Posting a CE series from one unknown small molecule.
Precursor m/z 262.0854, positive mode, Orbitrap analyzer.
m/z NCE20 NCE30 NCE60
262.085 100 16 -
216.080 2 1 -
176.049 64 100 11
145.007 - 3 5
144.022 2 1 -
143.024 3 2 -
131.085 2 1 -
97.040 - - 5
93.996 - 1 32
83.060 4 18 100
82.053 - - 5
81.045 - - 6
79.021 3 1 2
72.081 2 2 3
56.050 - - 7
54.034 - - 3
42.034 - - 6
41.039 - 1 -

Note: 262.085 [C9H16N3O4S+] is the top peak at low CE, replaced by 83.060 [C4H7N2+] once the energy is high.
1. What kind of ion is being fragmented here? [M+H]+
2. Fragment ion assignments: 176.049 C5H10N3O2S+; 93.996 CH4NO2S+; 83.060 C4H7N2+
3. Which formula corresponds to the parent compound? C9H15N3O4S
4. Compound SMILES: CN(C(C)(C)C(=O)O)S(=O)(=O)c1ccnn1C
